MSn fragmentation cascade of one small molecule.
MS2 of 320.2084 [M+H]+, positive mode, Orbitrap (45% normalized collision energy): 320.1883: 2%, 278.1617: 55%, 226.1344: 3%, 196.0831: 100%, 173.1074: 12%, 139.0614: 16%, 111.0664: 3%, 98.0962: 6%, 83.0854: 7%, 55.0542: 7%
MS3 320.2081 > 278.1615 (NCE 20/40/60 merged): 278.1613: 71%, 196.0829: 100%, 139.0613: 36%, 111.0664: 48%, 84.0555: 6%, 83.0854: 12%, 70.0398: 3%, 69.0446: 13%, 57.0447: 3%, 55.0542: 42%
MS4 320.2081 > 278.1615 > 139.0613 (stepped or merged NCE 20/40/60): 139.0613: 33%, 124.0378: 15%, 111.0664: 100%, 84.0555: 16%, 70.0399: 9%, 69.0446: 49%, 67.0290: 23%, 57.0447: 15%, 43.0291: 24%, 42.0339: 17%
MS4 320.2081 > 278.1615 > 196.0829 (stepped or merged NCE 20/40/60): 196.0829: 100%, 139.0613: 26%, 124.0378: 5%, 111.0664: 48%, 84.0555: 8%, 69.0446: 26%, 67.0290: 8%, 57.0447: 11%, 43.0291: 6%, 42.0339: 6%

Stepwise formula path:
C16H26N5O2+ -(C3H6)-> C13H20N5O2+ -(C6H10)-> C7H10N5O2+
{"formula": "C16H25N5O2", "smiles": "CC(C)n1c(NC2CCCCC2)nc2c1c(=O)n(C)c(=O)n2C"}
